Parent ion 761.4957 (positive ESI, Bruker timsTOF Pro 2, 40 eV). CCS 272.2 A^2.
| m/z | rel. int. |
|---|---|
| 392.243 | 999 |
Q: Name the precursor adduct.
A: [2M+Na]+
Q: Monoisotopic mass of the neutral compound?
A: 369.2529
Q: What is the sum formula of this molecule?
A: C21H31N5O
Q: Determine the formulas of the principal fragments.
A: 392.243 C21H31N5NaO+
